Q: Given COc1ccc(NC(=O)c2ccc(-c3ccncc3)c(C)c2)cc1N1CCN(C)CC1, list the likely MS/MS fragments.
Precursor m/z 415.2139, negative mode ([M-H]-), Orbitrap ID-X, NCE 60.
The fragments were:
strong (>30%): 328.1081 [C20H14N3O2-] 316.1090 [C19H14N3O2-] 315.1125 [C20H15N2O2-] 330.1229 [C20H16N3O2-]
